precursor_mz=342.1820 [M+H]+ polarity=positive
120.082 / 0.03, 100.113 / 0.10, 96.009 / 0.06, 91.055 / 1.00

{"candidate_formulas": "C12H29ClN5O2P (0.0 ppm), C19H23N3O3 (+2.3 ppm), C13H24N7O2P (+5.3 ppm), C16H27N3O3S (-7.6 ppm); 41 CHNOPSFCl formulas within 10 ppm", "formula": "C19H23N3O3", "fragments": "100.113 C6H14N+; 96.009 C4H2NO2+; 91.055 C7H7+", "groups": "amide; benzene ring; piperidine; pyrimidine", "smiles": "CC1CCN(C(=O)Cn2c(=O)ccn(Cc3ccccc3)c2=O)CC1", "instrument": "Bruker timsTOF Pro 2", "collision_energy": "60 eV", "ccs": "181.2"}
